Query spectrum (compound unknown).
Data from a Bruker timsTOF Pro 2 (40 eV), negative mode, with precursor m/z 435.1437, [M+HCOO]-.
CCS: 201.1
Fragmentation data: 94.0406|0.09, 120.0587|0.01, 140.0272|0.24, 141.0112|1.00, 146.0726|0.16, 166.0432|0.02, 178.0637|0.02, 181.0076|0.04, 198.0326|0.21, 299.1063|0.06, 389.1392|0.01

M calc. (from [M+HCOO]-): 435.1437 - 44.9982 = 390.1455 Da
Exam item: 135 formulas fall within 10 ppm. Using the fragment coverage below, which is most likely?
C18H23N4O4P -0.5 ppm, 100%
C17H19FN6O4 +0.8 ppm, 100%
C19H23ClN4O3 -1.0 ppm, 100%
C18H15FN10 -2.6 ppm, 100%
Tie-break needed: C19H23ClN4O3 = C18H15FN10 on fragment coverage. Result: C19H23ClN4O3 (-1.0 ppm, RDBE 10).
Identify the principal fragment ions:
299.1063 C16H16ClN4-, loss of C4H8O5
198.0326 C9H9ClNO2-, loss of C11H15N3O3
181.0076 C9H6ClO2-, loss of C11H18N4O3
146.0726 C8H8N3-, loss of C12H16ClNO5
141.0112 C7H6ClO-, loss of C13H18N4O4
140.0272 C7H7ClN-, loss of C13H17N3O5
94.0406 C4H4N3-, loss of C16H20ClNO5
Fragment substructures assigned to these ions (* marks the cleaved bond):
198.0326 *NC(=O)COc1ccc(Cl)cc1C
181.0076 *C(=O)COc1ccc(Cl)cc1C
146.0726 *C1CC(*)N(c2ccncn2)C1
141.0112 *Oc1ccc(Cl)cc1C
All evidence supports C19H23ClN4O3 with the connectivity COC1CC(CNC(=O)COc2ccc(Cl)cc2C)N(c2ccncn2)C1.
